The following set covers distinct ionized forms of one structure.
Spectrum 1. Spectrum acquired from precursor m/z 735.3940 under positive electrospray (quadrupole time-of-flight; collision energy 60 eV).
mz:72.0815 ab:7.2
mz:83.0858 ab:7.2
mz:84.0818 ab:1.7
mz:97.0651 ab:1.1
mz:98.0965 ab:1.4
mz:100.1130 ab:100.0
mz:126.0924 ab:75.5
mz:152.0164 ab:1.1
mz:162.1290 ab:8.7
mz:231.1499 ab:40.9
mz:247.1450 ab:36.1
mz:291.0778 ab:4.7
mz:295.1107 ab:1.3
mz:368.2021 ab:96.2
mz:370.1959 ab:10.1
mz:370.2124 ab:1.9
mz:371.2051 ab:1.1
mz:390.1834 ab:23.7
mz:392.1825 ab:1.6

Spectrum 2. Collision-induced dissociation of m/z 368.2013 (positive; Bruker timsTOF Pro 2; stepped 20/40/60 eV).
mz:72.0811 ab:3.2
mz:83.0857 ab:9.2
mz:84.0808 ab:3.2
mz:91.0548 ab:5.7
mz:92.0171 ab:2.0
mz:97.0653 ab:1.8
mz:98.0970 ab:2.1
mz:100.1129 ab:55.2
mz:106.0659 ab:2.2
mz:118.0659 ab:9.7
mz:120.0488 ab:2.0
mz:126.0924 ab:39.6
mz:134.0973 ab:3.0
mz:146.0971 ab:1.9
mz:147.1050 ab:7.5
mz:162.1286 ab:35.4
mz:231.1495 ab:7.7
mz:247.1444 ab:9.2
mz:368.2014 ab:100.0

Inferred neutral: 367.1934 from 735.3940 as [2M+H]+, 367.1940 from 368.2013 as [M+H]+
formula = C18H29N3O3S
fragments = from the [M+H]+ precursor, 231.1495 C14H19N2O+; 126.0924 C7H12NO+; 118.0659 C8H8N+; 100.1129 C6H14N+; 83.0857 C6H11+
smiles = CCN(CC)S(=O)(=O)c1ccc(CNC(=O)N2CCC(C)CC2)cc1
